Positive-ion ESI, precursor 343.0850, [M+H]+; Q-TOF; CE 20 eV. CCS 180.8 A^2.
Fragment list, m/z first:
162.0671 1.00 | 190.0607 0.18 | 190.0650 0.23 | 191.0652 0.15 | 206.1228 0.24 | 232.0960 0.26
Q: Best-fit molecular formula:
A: C15H16ClFN2O4
Q: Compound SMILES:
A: O=C(NC)C1CCC(C(=O)O)N(C(=O)c2cc(F)cc(Cl)c2)C1
